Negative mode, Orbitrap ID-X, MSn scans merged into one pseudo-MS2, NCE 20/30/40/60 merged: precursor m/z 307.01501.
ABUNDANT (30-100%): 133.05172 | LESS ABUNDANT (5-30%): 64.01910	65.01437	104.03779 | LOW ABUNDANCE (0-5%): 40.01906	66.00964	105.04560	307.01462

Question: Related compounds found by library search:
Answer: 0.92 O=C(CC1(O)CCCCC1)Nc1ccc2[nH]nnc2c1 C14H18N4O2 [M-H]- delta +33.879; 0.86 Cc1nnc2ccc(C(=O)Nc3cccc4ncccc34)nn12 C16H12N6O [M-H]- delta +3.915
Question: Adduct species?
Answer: [M-H]-
Question: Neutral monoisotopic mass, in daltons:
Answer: 308.0232
Question: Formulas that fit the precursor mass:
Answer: C7H11ClF2N2O7 (0.0 ppm), C13H9ClF4O2 (-1.4 ppm), C9H16ClF2O3PS (+2.8 ppm), C13H10Cl2N4O (-2.9 ppm), C10H10ClFN2O6 (+3.7 ppm); 46 CHNOPSFCl formulas within 5 ppm
Question: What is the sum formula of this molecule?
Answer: C13H10Cl2N4O
Question: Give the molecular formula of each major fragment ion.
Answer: 133.05172 C6H5N4-
Question: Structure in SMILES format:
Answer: Oc1c(Cl)cc(Cl)cc1CNc1ccc2n[nH]nc2c1
